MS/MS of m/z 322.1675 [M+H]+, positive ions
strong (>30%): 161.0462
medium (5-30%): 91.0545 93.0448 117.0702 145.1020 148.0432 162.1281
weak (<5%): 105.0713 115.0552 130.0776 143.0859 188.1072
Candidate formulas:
C14H27NO5S (-2.4 ppm), C10H23F4N5S (-2.5 ppm), C18H19N5O (+3.9 ppm); 24 CHNOPSFCl formulas within 10 ppm
Candidate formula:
C18H19N5O
Translate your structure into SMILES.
O=C(Nc1nnc2ccccn12)N1CCC(Cc2ccccc2)C1
Which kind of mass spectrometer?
Bruker timsTOF Pro 2
CE:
40 eV
CCS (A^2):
174.4
